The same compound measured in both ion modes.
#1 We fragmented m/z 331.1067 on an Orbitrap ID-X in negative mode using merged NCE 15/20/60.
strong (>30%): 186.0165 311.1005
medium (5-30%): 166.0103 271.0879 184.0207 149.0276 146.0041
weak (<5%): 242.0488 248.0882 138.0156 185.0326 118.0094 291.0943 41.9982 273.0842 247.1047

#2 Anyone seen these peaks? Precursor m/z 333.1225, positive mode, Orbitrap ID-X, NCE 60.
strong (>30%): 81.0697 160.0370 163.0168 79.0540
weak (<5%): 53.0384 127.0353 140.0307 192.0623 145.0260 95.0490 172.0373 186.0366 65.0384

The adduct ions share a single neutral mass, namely 332.1140 from 331.1067 as [M-H]-, 332.1152 from 333.1225 as [M+H]+.
Formula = C15H16F4N2O2
Fragments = from the [M+H]+ precursor, 163.0168 C7H3F4+, 160.0370 C7H5F3N+, 81.0697 C6H9+, 79.0540 C6H7+, 53.0384 C4H5+
Smiles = NC(=O)C1(CNC(=O)C(F)(F)c2c(F)cccc2F)CCCC1
